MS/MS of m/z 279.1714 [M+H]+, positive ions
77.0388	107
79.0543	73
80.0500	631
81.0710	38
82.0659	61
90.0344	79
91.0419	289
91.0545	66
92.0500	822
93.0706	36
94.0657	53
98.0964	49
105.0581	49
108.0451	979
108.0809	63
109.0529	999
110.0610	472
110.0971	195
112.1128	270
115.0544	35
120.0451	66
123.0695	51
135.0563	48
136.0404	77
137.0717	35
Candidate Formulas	C15H22N2O3 (+3.9 ppm), C13H19FN6 (-5.0 ppm), C9H23N6O2P (+7.6 ppm); 13 CHNOPSFCl formulas within 10 ppm
Formula	C15H22N2O3
Fragments	112.1128 C7H14N+, 110.0971 C7H12N+, 110.0610 C6H8NO+, 109.0529 C6H7NO+, 108.0451 C6H6NO+, 92.0500 C6H6N+, 91.0419 C6H5N+, 80.0500 C5H6N+
Smiles	COCC1CCCN(C(=O)c2cc(C)nc(O)c2)CC1
Instrument	Bruker timsTOF Pro 2
Collision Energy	60 eV
Ccs	170.1
